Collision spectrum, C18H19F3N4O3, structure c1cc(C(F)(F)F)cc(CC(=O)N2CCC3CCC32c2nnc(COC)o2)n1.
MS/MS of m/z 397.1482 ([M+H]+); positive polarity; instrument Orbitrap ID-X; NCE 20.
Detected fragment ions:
82.0648 [3], 96.0804 [8], 121.0756 [5], 188.0318 [13], 210.1238 [100], 293.0904 [17], 352.0928 [3], 397.1492 [12]
